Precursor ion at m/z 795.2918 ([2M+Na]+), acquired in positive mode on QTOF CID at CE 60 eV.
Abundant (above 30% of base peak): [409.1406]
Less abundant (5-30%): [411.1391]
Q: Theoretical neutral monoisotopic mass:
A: 386.1510
Q: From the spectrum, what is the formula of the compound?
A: C20H23ClN4O2
